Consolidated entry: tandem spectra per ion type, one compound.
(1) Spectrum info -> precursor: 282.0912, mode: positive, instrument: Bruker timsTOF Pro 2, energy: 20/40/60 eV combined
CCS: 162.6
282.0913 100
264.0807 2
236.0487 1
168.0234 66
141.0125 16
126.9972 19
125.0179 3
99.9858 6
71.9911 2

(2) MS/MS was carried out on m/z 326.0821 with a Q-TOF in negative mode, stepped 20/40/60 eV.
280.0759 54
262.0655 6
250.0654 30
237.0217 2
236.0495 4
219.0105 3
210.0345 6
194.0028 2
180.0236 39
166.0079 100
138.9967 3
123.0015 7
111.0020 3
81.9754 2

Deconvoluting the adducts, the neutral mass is 281.0839 from 282.0912 as [M+H]+; 281.0839 from 326.0821 as [M+HCOO]-.
Formula	C12H15N3O3S
Fragments	from the [M+HCOO]- precursor, 280.0759 C12H14N3O3S-, 250.0654 C11H12N3O2S-, 210.0345 C8H8N3O2S-, 180.0236 C7H6N3OS-, 166.0079 C6H4N3OS-
Smiles	Cc1nsc2ncn(CC(O)C3(O)CCC3)c(=O)c12
Name	5-[2-hydroxy-2-(1-hydroxycyclobutyl)ethyl]-3-methyl-4H,5H-[1,2]thiazolo[5,4-d]pyrimidin-4-one
